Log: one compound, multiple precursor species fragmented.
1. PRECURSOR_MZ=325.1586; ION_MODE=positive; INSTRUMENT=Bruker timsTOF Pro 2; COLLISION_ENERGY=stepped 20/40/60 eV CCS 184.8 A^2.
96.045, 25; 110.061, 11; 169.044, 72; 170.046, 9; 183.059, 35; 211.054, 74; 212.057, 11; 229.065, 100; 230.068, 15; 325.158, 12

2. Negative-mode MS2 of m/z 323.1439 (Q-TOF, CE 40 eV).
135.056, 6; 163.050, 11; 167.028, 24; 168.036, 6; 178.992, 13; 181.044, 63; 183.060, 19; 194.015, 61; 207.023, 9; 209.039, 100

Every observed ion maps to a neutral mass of 324.1513 from 325.1586 as [M+H]+, 324.1512 from 323.1439 as [M-H]-.
- From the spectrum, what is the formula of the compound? C16H24N2O3S
- Main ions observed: from the [M-H]- precursor, 209.039 C9H9N2O2S-, 194.015 C8H6N2O2S-, 183.060 C8H11N2OS-, 181.044 C8H9N2OS-, 167.028 C7H7N2OS-
- Enter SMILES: CSc1nc(C)c(CCC(=O)OC2CCCCCC2)c(=O)[nH]1
- Chemical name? cycloheptyl 3-[4-methyl-2-(methylsulfanyl)-6-oxo-1,6-dihydropyrimidin-5-yl]propanoate
